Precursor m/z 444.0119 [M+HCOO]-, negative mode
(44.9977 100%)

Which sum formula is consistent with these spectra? C16H18BrNO4S
Structure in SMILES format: C1CS(=O)(=O)CCC12CC2C(=O)N1CCOc2c(Br)cccc21
MS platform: Orbitrap ID-X
Collision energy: NCE 60%
